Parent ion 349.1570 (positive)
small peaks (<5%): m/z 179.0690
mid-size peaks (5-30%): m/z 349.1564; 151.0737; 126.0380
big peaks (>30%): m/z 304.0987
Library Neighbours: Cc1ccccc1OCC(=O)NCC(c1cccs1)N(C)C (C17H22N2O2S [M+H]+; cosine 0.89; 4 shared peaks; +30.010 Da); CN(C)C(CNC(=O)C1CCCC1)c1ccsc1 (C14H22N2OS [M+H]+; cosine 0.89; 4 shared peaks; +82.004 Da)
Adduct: [M+H]+
Formula: C16H23F3N2OS
Precursor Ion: C16H24F3N2OS+
Neutral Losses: C2H7N (dimethylamine or ethylamine) to 304.0987
Smiles: CN(C)C(CNC(=O)C1CCCC(C(F)(F)F)C1)c1ccsc1
Instrument: Bruker timsTOF Pro 2
Collision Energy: 20 eV
Ccs: 182.1
